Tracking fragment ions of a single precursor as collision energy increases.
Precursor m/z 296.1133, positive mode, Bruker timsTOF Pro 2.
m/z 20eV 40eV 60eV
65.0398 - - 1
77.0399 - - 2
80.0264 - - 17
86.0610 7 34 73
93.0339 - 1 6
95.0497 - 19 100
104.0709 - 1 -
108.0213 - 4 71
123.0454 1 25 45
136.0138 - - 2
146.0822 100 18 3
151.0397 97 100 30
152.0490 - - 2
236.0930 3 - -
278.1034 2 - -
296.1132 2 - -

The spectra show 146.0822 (C6H12NO3+) as the strongest signal at low energy, with 95.0497 (C6H7O+) taking its place at high energy.
{"adduct": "[M+H]+", "fragments": "151.0397 C8H7O3+; 146.0822 C6H12NO3+; 123.0454 C7H7O2+; 108.0213 C6H4O2+; 95.0497 C6H7O+; 86.0610 C4H8NO+; 80.0264 C5H4O+", "formula": "C14H17NO6", "name": "2-[4-(2-hydroxy-5-methoxybenzoyl)morpholin-3-yl]acetic acid", "smiles": "COc1ccc(O)c(C(=O)N2CCOCC2CC(=O)O)c1"}
